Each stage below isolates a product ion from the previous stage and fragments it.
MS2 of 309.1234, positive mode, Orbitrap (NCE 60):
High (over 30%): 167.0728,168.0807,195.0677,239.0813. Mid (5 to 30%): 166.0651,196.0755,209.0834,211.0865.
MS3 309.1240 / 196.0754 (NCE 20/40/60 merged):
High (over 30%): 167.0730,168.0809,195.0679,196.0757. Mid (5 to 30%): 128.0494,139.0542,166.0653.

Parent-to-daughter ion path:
C18H17N2O3+, minus C5H7NO2 gives C13H10NO+
- Anyone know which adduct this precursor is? [M+H]+
- Molecular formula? C18H16N2O3
- In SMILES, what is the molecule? c12ccccc1nc(-c1ccco1)cc2C(=O)NC1CCOC1
